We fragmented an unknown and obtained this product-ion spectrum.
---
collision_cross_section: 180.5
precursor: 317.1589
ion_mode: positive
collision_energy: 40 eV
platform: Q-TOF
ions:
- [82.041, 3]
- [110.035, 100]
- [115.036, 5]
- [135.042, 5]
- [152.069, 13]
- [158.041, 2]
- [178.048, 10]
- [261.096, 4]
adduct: [M+H]+
neutral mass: 316.1511
precursor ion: C14H20F3N4O+
fragments: 178.048 C7H7F3NO+, 152.069 C6H9F3N+, 110.035 C4H4N3O+
formula: C14H19F3N4O
rdbe: 6
groups: urea, pyrazole, trifluoromethyl
smiles: CC(C)(C)n1cc(NC(=O)N2CC=C(C(F)(F)F)CC2)cn1
